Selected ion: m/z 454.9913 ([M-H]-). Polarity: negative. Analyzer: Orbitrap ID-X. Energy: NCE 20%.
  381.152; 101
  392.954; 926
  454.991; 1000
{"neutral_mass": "456.0000", "formula": "C17H15BrClFN4O3", "fragments": "392.954 C15H8BrClFN4O-", "smiles": "Cn1cnc2c(F)c(Nc3ccc(Br)cc3Cl)c(C(=O)NOCCO)cc21", "name": "Selumetinib"}
